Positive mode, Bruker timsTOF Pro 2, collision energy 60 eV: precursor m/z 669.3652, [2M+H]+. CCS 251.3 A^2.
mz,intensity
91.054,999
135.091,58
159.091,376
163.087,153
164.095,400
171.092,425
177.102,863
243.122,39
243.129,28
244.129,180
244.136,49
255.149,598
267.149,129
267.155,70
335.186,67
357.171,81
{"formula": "C20H22N4O", "fragments": "177.102 C10H13N2O+, 171.092 C11H11N2+, 163.087 C9H11N2O+, 159.091 C10H11N2+, 91.054 C7H7+", "diagnostic_ions": "91.054 = benzyl/tropylium", "smiles": "CC(=O)Nc1cc(NCc2cnn(Cc3ccccc3)c2)ccc1C"}
